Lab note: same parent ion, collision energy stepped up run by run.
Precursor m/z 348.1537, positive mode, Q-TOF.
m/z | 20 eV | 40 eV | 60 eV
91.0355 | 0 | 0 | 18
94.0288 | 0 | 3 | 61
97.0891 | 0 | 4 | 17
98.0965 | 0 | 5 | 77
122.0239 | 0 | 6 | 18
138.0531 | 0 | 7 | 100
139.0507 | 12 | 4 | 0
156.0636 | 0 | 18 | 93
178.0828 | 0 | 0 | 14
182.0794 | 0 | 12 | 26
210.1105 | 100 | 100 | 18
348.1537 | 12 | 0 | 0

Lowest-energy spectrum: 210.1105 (C9H15F3NO+) on top. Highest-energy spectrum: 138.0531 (C5H7F3N+) on top.
Adduct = [M+H]+
Fragments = 210.1105 C9H15F3NO+; 182.0794 C7H11F3NO+; 156.0636 C5H9F3NO+; 139.0507 C6H7N2O2+; 138.0531 C5H7F3N+; 122.0239 C6H4NO2+; 98.0965 C6H12N+; 97.0891 C6H11N+
Formula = C15H20F3N3O3
Smiles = CC(O)(CN1CCC(Oc2ccnc(C(N)=O)c2)CC1)C(F)(F)F
